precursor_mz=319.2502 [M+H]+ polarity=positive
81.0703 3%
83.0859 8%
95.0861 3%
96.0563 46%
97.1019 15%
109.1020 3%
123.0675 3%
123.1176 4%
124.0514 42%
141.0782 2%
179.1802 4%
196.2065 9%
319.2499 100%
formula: C18H30N4O
fragments: 196.2065 C13H26N+, 124.0514 C5H6N3O+, 97.1019 C7H13+, 96.0563 C4H6N3+, 83.0859 C6H11+
smiles: O=C(CCc1nnc[nH]1)NCC1(C2CCCCC2)CCCCC1
instrument: Bruker timsTOF Pro 2
collision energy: stepped 20/40/60 eV
ccs: 187.8
